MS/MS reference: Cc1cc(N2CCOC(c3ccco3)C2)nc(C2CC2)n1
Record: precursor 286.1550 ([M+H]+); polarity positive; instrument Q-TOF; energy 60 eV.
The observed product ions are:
68.051, 19 [C4H6N+] / 77.040, 23 [C6H5+] / 79.055, 11 [C6H7+] / 80.050, 14 [C5H6N+] / 83.061, 30 / 92.050, 16 [C6H6N+] / 93.058, 13 [C6H7N+] / 106.066, 11 [C7H8N+] / 107.061, 10 [C6H7N2+] / 109.077, 13 / 118.066, 10 [C8H8N+] / 130.065, 9 / 132.069, 13 [C8H8N2+] / 133.077, 100 [C8H9N2+] / 135.093, 13 [C8H11N2+] / 148.091, 31 / 162.103, 66 [C9H12N3+] / 176.119, 11 [C10H14N3+]
